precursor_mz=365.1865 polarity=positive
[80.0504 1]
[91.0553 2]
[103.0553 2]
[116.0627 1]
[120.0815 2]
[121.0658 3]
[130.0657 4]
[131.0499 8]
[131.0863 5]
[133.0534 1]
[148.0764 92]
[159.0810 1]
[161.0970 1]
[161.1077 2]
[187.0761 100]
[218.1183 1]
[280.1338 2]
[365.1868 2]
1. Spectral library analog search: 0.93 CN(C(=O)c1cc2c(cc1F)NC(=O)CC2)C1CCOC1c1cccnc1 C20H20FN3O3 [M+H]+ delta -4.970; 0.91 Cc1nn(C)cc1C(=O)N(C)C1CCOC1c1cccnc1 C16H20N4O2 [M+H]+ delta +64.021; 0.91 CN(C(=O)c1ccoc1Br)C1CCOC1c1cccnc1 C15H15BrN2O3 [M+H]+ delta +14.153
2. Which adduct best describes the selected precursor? [M+H]+
3. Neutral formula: C22H24N2O3
4. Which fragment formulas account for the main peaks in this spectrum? 187.0761 C12H11O2+; 148.0764 C9H10NO+; 131.0499 C9H7O+
5. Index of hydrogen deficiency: 12
6. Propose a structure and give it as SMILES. Cc1ccc(C)c2c(C)c(C(=O)N(C)C3CCOC3c3cccnc3)oc12
7. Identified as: N,3,4,7-tetramethyl-N-[(2R,3S)-2-(pyridin-3-yl)oxolan-3-yl]-1-benzofuran-2-carboxamide
8. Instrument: Bruker timsTOF Pro 2
9. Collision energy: 40 eV
10. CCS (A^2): 195.2
